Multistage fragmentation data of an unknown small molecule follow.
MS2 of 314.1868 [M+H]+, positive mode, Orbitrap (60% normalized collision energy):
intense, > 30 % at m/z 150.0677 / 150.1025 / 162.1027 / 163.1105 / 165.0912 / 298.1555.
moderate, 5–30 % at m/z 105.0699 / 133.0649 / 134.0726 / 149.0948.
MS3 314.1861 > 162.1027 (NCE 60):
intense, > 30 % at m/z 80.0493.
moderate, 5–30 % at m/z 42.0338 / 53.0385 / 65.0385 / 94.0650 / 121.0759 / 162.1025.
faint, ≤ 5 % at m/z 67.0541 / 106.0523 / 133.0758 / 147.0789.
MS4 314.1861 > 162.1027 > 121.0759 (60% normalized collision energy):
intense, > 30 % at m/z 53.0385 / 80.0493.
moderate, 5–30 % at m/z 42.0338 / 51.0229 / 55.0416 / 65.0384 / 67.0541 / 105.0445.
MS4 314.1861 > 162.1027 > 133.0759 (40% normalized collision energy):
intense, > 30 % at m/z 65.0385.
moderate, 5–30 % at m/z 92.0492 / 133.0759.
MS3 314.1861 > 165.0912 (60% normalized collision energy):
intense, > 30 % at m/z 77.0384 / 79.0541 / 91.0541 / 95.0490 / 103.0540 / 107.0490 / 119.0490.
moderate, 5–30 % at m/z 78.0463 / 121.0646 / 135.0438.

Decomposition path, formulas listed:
C18H24N3O2+ -(C9H12O2)-> C9H12N3+ -(C2H3N)-> C7H9N2+
C18H24N3O2+ -(C9H12O2)-> C9H12N3+ -(CH3N)-> C8H9N2+
C18H24N3O2+ -(C8H11N3)-> C10H13O2+
Question: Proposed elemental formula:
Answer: C18H23N3O2
Question: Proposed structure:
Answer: COc1ccc(CCNc2nc(C)nc3c2CCC3)cc1OC
